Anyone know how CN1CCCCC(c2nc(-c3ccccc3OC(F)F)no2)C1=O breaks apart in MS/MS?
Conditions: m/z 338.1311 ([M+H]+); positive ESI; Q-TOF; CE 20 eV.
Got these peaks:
126.0922 5 C7H12NO+
154.0868 36
242.1298 10
261.1042 2
270.1250 7
298.1195 3 C16H16N3O3+
318.1255 100 C16H17FN3O3+
338.1324 11 C16H18F2N3O3+
CCS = 172.0
